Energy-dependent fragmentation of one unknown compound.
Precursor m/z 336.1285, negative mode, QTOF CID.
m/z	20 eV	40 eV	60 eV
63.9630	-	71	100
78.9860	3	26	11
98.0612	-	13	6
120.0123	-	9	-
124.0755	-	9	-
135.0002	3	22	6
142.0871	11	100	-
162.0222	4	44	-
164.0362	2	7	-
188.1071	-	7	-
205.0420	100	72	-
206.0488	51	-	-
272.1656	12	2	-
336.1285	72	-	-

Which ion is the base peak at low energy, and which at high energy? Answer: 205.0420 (C7H11NO4S-) and 63.9630 (O2S-), respectively.
So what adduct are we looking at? [M-H]-. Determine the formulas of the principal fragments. 206.0488 C7H12NO4S-; 205.0420 C7H11NO4S-; 162.0222 C5H8NO3S-; 142.0871 C7H12NO2-; 135.0002 C3H5NO3S-; 98.0612 C5H8NO-; 78.9860 CH3O2S-; 63.9630 O2S-. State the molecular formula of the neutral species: C17H23NO4S. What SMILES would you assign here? O=C(CS(=O)(=O)C1CCCc2ccccc21)NCC1CCCO1.
